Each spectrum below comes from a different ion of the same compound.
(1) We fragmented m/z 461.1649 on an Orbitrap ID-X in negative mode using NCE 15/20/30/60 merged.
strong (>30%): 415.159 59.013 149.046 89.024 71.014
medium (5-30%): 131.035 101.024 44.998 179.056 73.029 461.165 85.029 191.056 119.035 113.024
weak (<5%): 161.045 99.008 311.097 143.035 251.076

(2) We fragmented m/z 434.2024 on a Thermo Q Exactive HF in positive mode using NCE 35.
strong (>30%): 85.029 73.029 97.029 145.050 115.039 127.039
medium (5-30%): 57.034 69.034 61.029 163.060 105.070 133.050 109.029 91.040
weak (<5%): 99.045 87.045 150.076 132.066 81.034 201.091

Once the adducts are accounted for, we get 416.1667 from 461.1649 as [M+HCOO]-, 416.1686 from 434.2024 as [M+NH4]+.
- Top-ranked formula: C19H28O10
- Dominant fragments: from the [M+NH4]+ precursor, 145.050 C6H9O4+, 115.039 C5H7O3+, 97.029 C5H5O2+, 85.029 C4H5O2+, 73.029 C3H5O2+
- Annotated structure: OCC1OC(OCCc2ccccc2)C(OC2OCC(O)C(O)C2O)C(O)C1O
